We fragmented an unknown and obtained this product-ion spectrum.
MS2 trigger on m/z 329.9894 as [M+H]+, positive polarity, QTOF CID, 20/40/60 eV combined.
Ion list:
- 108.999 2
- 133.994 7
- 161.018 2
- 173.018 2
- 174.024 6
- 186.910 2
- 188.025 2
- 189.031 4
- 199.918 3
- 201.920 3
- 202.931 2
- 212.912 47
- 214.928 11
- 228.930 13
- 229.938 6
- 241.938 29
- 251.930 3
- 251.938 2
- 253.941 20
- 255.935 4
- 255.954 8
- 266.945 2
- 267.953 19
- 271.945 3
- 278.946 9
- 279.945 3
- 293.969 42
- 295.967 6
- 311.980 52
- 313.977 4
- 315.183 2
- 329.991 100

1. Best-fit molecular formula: C11H12BrN3O2S
2. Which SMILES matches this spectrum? C1(CO)CC(O)CN1c1ncc2scc(Br)c2n1
3. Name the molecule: (3S,5S)-1-{7-bromothieno[3,2-d]pyrimidin-2-yl}-5-(hydroxymethyl)pyrrolidin-3-ol
